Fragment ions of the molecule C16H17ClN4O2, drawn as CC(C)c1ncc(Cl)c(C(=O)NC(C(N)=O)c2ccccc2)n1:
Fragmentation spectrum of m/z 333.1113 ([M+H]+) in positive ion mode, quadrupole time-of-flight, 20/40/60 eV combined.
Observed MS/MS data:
85.980 9
112.991 31 C4H2ClN2+
155.038 40 C7H8ClN2+
183.033 2 C8H8ClN2O+
288.091 100 C15H15ClN3O+
CCS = 178.1
